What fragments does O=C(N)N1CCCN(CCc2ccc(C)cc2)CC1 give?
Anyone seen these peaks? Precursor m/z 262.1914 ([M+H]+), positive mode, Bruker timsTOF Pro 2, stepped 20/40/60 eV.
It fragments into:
(219.1870) 1.00 C14H23N2+; (119.0862) 0.45 C9H11+; (91.0547) 0.15 C7H7+; (117.0702) 0.09 C9H9+; (103.0546) 0.04 C8H7+; (104.0624) 0.03 C8H8+; (77.0391) 0.02 C6H5+; (115.0547) 0.02 C9H7+
Ion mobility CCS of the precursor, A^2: 156.7
